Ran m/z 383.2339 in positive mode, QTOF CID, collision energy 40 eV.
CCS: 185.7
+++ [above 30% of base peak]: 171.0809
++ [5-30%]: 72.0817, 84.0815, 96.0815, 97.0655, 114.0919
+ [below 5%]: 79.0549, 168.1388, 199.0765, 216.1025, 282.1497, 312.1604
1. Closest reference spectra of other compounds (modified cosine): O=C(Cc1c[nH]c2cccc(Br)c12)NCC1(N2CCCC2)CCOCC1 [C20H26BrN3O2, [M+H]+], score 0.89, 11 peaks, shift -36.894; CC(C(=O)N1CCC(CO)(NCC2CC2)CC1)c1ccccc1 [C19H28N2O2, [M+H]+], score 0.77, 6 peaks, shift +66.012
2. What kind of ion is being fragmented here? [M+H]+
3. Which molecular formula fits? C23H30N2O3
4. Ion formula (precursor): C23H31N2O3+
5. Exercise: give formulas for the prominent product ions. 171.0809 C12H11O+; 114.0919 C6H12NO+; 97.0655 C6H9O+; 96.0815 C6H10N+; 84.0815 C5H10N+
6. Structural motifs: amide, methoxy, tertiary amine, benzene ring, pyrrolidine
7. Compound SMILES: COc1ccc2cccc(CC(=O)NCC3(N4CCCC4)CCOCC3)c2c1
8. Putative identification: 2-(7-methoxynaphthalen-1-yl)-N-{[4-(pyrrolidin-1-yl)oxan-4-yl]methyl}acetamide
